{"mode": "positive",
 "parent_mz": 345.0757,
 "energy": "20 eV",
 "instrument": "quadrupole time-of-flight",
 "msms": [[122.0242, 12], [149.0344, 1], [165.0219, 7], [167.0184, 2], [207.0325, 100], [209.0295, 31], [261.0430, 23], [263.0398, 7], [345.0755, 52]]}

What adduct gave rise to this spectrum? [M+H]+. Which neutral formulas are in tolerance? C13H14ClFN4O4 (-1.0 ppm), C16H13ClN4O3 (+2.3 ppm), C19H17FOS2 (-6.0 ppm); 116 CHNOPSFCl formulas within 10 ppm. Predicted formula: C16H13ClN4O3. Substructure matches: amide; benzene ring; pyridine; aryl chloride. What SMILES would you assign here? Cc1nc(C(NC(=O)c2cncc(O)c2)c2ccc(Cl)cc2)no1.
